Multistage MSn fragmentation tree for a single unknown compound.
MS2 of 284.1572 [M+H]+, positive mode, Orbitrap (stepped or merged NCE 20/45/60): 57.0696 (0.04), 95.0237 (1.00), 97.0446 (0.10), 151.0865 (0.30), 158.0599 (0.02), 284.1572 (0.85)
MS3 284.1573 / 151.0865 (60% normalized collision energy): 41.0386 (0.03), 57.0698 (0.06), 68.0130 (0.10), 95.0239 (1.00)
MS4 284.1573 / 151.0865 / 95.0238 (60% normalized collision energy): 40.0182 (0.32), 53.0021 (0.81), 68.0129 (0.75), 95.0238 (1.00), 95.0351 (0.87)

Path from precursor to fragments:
C14H20F2N3O+, minus C6H9F2N gives C8H11N2O+, minus C4H8 gives C4H3N2O+
1. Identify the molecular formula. C14H19F2N3O
2. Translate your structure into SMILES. CC(C)Cn1cc(C(=O)N2CC3(C2)CC(F)(F)C3)cn1
